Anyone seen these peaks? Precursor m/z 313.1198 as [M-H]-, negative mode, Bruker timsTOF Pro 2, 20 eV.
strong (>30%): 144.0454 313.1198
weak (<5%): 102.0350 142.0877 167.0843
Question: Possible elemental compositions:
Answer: C17H18N2O4 (+1.3 ppm), C9H22N4O6S (+3.4 ppm), C13H22F3O3P (+3.9 ppm), C11H20F2N2O6 (-5.9 ppm), C13H24ClFO5 (-8.1 ppm); 48 CHNOPSFCl formulas within 10 ppm
Question: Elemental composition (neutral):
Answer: C17H18N2O4
Question: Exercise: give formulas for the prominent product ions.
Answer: 144.0454 C9H6NO-
Question: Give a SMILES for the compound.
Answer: O=C(O)CC1CCCN(C(=O)c2cc(-c3ccccc3)on2)C1
